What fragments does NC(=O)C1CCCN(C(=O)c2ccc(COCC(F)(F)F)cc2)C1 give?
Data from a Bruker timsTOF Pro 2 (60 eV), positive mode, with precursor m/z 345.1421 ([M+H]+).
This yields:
Weak [up to 5%]:
105.0338
Medium [5 to 30%]:
189.0528, 118.0420, 91.0545, 106.0416, 78.0470
Strong [over 30%]:
89.0390, 217.0489
